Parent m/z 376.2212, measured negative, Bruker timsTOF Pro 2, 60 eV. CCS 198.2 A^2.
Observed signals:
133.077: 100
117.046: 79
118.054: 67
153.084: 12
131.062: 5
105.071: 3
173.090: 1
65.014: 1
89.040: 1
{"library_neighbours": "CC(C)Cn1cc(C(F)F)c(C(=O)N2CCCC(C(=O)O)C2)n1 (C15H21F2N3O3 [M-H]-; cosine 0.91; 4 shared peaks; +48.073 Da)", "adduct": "[M-H]-", "formula": "C21H29F2N3O", "fragments": "153.084 C8H10FN2-; 133.077 C8H9N2-; 131.062 C8H7N2-", "smiles": "CC(C)Cn1cc(C(F)F)c(C(=O)Nc2c(C(C)C)cccc2C(C)C)n1"}
